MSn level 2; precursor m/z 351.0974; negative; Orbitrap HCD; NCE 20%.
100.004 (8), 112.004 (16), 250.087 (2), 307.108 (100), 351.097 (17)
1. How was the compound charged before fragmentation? [M-H]-
2. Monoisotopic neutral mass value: 352.1059
3. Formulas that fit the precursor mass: C18H19F2O3P (+2.0 ppm), C19H16N2O5 (-3.5 ppm), C23H16N2S (+3.6 ppm), C12H21F4O5P (-4.5 ppm), C13H14F2N8S (+4.7 ppm); 52 CHNOPSFCl formulas within 5 ppm
4. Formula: C19H16N2O5
5. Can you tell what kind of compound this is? Carboxylic acids and derivatives / Amino acids, peptides, and analogues
6. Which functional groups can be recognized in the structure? carboxylic acid; amide; benzene ring; pyridine
7. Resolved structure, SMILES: c1ccccc1Oc1ccc2c(O)c(C(=O)NCC(=O)O)nc(C)c2c1
8. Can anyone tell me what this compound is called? Roxadustat
